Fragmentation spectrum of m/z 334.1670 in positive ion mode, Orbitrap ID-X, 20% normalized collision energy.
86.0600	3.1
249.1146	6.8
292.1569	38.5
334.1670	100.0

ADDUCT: [M+H]+
CANDIDATE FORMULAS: C16H20FN5O2 (-1.1 ppm), C15H24FNO6 (+2.9 ppm), C13H26F3NO3S (+3.5 ppm); 19 CHNOPSFCl formulas within 5 ppm
FORMULA: C16H20FN5O2
SMILES: CC(=O)N1CCN(c2cc(-c3noc(C(C)(C)F)n3)ccn2)CC1
